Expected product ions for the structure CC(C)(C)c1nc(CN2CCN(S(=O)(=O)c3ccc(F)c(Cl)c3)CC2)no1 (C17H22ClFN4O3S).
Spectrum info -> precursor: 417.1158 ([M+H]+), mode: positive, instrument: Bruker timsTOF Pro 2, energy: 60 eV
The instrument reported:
mz,intensity,formula
97.076,100,C5H9N2+
83.061,41,C4H7N2+
70.065,20,C4H8N+
68.050,20,C4H6N+
128.990,16,C6H3ClF+
291.037,15,C11H13ClFN2O2S+
82.053,12,C4H6N2+
96.068,6,C5H8N2+
156.997,4,
192.952,4,C6H3ClFO2S+
80.050,3,C5H6N+
81.045,3,C4H5N2+
69.045,2,
